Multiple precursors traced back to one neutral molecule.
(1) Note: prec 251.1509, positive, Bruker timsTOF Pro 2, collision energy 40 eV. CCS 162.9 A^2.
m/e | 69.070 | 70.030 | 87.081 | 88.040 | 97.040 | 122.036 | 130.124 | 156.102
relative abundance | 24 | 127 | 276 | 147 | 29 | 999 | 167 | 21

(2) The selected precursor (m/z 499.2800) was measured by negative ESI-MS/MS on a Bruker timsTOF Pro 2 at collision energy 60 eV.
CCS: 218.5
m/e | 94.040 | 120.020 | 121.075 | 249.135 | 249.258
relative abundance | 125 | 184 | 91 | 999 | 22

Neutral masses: 250.1436 from 251.1509 as [M+H]+; 250.1436 from 499.2800 as [2M-H]-.
{"formula": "C12H18N4O2", "fragments": "from the [2M-H]- precursor, 249.135 C12H17N4O2-; 121.075 C7H9N2-; 120.020 C5H2N3O-; 94.040 C4H4N3-", "name": "2,2,3-trimethyl-N-(pyridazin-4-yl)morpholine-4-carboxamide", "smiles": "CC1N(C(=O)Nc2ccnnc2)CCOC1(C)C"}
